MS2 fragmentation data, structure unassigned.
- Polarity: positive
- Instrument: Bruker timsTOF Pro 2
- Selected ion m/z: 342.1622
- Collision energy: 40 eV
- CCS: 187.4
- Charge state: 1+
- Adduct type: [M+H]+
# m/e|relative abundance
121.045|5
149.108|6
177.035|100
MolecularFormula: C19H20FN3O2
Output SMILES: Cc1n[nH]c(C)c1C1CCCN1C(=O)c1cc2c(C)ccc(F)c2o1
